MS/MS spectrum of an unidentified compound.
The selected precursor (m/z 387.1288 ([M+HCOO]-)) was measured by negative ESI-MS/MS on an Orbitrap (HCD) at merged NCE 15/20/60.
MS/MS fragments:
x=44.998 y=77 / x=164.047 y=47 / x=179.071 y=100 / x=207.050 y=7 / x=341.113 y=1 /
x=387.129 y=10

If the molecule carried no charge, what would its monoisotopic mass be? 342.1315. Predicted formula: C16H22O8. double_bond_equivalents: 6. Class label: Organic oxygen compounds > Organooxygen compounds. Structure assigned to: Praeroside. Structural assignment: CCC(=O)c1ccc(OC2OC(CO)C(O)C(O)C2O)c(OC)c1.
